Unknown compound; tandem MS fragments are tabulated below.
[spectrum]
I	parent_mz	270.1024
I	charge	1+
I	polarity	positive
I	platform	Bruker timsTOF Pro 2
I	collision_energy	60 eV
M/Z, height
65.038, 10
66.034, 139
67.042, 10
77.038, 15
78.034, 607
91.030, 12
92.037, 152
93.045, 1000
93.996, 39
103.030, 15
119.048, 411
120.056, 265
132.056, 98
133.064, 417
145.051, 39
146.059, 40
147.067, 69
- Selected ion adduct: [M+H]+
- Molecular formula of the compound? C10H15N5O2S
- Tentative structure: CCN(C)S(=O)(=O)NCc1nnc2ccccn12
